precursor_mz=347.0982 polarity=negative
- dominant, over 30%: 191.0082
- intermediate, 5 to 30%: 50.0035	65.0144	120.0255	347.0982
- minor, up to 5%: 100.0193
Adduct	[M-H]-
Formula	C16H17FN4O2S
Rdbe	10
Groups	amide, tertiary amine, benzene ring, thiazole, aryl fluoride
Smiles	CN(C)CCCN(C(=O)c1ccno1)c1nc2ccc(F)cc2s1
Instrument	Orbitrap ID-X, MSn scans merged into one pseudo-MS2
Collision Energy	stepped or merged NCE 20/40/45/60
